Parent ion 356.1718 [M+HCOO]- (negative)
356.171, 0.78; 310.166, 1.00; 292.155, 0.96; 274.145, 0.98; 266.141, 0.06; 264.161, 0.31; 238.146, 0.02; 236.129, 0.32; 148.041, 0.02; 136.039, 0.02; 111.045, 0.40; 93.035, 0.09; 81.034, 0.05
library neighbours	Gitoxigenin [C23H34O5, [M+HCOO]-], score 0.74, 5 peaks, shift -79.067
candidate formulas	C16H25NO5 (+1.0 ppm), C9H25N7O3S (-1.2 ppm), C14H27F2NO2S (+1.7 ppm), C17H21N5O (-3.3 ppm), C14H30FNOS2 (-5.4 ppm); 20 CHNOPSFCl formulas within 10 ppm
formula	C16H25NO5
fragments	310.166 C16H24NO5-, 292.155 C16H22NO4-, 274.145 C16H20NO3-
groups	amide, alcohol
smiles	CC1(CNC(=O)C2=CC(O)C(O)C(O)C2)CCOC1C1CC1
instrument	Bruker timsTOF Pro 2
collision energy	20/40/60 eV combined
ccs	184.3
